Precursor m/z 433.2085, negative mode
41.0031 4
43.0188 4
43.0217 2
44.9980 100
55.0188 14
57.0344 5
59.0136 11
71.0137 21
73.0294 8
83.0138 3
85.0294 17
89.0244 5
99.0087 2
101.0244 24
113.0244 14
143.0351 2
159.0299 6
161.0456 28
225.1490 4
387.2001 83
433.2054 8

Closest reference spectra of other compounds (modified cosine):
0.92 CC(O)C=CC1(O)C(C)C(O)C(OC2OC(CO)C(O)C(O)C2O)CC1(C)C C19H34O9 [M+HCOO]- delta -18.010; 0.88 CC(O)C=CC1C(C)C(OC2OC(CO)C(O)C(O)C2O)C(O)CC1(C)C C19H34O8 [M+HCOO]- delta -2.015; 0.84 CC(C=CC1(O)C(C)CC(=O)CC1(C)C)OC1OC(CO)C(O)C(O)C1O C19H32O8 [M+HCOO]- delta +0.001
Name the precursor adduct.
[M+HCOO]-
Monoisotopic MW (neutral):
388.2097
Formula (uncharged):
C19H32O8
Diagnostic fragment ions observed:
113.0244 = hexuronic-acid or hexose ring fragment, 59.0136 = acetate or sugar cross-ring ion
Elucidated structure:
CC(=O)CCC1=C(C)C(OC2OC(CO)C(O)C(O)C2O)C(O)CC1(C)C
Instrument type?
Orbitrap ID-X, MSn scans merged into one pseudo-MS2
Which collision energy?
stepped or merged NCE 20/30/40/60
